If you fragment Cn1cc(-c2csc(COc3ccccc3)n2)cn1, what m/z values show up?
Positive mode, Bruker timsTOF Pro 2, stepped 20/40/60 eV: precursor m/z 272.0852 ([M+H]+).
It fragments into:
# abundant (over 30%)
138.0249 178.0438 [C8H8N3S+] 179.0510
# less abundant (5 to 30%)
95.0604 105.0449 106.0501 107.0590 110.0059 111.0134 137.0172 180.0476 272.0861 [C14H14N3OS+]
# low abundance (up to 5%)
146.0711
